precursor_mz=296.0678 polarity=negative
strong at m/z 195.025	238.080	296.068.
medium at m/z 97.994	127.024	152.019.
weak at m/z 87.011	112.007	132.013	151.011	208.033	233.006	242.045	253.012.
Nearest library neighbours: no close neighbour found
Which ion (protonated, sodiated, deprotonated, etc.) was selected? [M-H]-
Give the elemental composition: C13H13F2N3OS
Which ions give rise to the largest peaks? 97.994 C3H2N2S-
Candidate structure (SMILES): CCCNc1c(F)cc(C(=O)Nc2nccs2)cc1F
MS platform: Bruker timsTOF Pro 2
CE: stepped 20/40/60 eV
Collision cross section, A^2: 168.5
